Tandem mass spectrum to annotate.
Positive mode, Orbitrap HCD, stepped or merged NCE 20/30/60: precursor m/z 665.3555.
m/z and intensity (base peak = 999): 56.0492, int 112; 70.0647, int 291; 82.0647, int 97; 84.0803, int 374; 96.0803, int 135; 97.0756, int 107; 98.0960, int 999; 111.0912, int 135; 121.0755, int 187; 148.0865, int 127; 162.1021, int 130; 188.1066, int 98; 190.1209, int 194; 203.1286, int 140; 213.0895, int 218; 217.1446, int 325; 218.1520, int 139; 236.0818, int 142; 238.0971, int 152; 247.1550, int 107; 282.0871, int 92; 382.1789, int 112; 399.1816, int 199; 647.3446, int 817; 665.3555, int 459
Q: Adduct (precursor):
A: [M+H]+
Q: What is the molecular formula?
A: C37H44N8O4
Q: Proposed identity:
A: Fenebrutinib
Q: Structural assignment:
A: CC1CN(C2COC2)CCN1c1ccc(Nc2cc(-c3ccnc(N4CCn5c(cc6c5CC(C)(C)C6)C4=O)c3CO)cn(C)c2=O)nc1
